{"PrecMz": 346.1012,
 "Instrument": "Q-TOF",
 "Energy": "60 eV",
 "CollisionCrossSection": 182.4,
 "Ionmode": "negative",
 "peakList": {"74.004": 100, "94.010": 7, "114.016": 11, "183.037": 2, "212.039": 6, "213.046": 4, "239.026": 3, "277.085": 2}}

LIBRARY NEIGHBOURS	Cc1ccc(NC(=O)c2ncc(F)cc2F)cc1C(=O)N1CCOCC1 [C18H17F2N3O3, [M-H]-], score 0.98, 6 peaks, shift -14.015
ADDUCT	[M-H]-
CANDIDATE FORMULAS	C17H15F2N3O3 (+0.9 ppm), C14H16F3N3O4 (-2.3 ppm), C12H15F6N3O2 (+4.7 ppm), C10H18FN9S2 (-7.4 ppm), C11H22FNO8S (+10.0 ppm); 82 CHNOPSFCl formulas within 10 ppm
FORMULA	C17H15F2N3O3
RDBE	11
SMILES	O=C(Nc1cccc(C(=O)N2CCOCC2)c1)c1ncc(F)cc1F
